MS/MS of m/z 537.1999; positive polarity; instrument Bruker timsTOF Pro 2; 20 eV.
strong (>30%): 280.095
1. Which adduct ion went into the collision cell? [2M+Na]+
2. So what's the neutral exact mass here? 257.1052
3. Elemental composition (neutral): C15H15NO3
